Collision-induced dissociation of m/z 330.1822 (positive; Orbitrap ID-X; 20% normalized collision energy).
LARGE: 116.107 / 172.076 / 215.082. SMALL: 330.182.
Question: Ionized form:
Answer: [M+H]+
Question: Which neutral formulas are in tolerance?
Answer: C15H24FN3O4 (-0.5 ppm), C18H23N3O3 (+3.0 ppm), C10H27N5O5S (+5.0 ppm); 18 CHNOPSFCl formulas within 5 ppm
Question: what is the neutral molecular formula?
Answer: C18H23N3O3
Question: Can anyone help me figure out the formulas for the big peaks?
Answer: 215.082 C12H11N2O2+, 172.076 C11H10NO+, 116.107 C6H14NO+
Question: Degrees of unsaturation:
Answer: 9
Question: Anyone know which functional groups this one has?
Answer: urea, benzene ring, morpholine
Question: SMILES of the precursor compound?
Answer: CC1CN(C(=O)NC(C)c2ncc(-c3ccccc3)o2)CC(C)O1
